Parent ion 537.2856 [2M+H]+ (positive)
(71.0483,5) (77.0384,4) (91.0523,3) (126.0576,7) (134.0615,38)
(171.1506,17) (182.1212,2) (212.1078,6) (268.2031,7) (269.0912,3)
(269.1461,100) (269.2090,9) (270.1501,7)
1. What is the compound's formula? C14H18F2N2O
2. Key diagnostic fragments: 91.0523 = benzyl/tropylium; 77.0384 = phenyl
3. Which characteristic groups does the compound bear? amide; secondary amine; benzene ring
4. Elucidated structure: CC(NCc1cccc(C(N)=O)c1)C1CC(F)(F)C1
5. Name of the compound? 3-({[1-(3,3-difluorocyclobutyl)ethyl]amino}methyl)benzamide
6. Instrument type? Bruker timsTOF Pro 2
7. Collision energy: 20/40/60 eV combined
8. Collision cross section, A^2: 226.1
